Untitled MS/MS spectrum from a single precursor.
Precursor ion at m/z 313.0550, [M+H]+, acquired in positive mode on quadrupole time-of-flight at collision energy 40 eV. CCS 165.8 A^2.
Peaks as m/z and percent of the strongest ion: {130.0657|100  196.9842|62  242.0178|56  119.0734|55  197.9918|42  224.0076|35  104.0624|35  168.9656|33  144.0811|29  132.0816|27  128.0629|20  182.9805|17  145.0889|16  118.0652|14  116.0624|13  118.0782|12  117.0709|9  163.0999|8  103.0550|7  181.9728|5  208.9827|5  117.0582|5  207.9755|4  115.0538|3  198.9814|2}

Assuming [M+H]+, subtracting the adduct gives 313.0550 - 1.0073 = 312.0477 Da for the neutral.
Allowing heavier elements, C13H17BrN2O2 fits at +1.2 ppm (RDBE 6).
What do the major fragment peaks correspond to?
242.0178 C10H13BrNO+, loss of C3H5NO
224.0076 C10H11BrN+, loss of C3H7NO2
197.9918 C8H9BrN+, loss of C5H9NO2
196.9842 C8H8BrN+, loss of C5H10NO2
168.9656 C7H6Br+, loss of C6H12N2O2
144.0811 C10H10N+, loss of C3H8BrNO2
132.0816 C9H10N+, loss of C4H8BrNO2
130.0657 C9H8N+, loss of C4H10BrNO2
104.0624 C8H8+, loss of C5H10BrN2O2
Product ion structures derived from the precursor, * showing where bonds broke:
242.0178 *N1CCOC(c2cccc(Br)c2)C1
168.9656 *C(*)c1cccc(Br)c1
The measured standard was 2-(3-bromophenyl)-N-ethylmorpholine-4-carboxamide (C13H17BrN2O2), SMILES CCNC(=O)N1CCOC(c2cccc(Br)c2)C1.
